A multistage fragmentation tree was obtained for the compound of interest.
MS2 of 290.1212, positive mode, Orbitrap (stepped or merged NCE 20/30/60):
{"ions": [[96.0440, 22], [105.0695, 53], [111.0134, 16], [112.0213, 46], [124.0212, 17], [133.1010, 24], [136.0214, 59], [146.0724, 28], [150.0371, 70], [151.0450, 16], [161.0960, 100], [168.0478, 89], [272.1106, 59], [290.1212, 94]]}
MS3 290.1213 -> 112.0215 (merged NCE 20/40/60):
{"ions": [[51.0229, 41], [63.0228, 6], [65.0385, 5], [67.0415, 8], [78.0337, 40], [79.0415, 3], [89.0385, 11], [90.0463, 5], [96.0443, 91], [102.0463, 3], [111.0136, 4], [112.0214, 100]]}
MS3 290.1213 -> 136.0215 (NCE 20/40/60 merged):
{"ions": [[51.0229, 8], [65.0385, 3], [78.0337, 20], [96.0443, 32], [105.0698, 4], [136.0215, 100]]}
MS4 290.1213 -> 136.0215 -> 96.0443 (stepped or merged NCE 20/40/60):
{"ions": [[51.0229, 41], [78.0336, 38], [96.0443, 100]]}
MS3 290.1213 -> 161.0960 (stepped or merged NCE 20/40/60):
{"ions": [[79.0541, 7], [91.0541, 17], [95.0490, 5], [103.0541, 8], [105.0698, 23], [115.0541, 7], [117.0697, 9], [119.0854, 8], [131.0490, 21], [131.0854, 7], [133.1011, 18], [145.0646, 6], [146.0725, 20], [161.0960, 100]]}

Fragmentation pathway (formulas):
C16H20NO2S+ -(C11H14O2)-> C5H6NS+
C16H20NO2S+ -(C9H14O2)-> C7H6NS+
C16H20NO2S+ -(C5H7NOS)-> C11H13O+
Adduct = [M+H]+
Formula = C16H19NO2S
Smiles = Cc1cccc(C)c1OCC(O)CSc1ccccn1
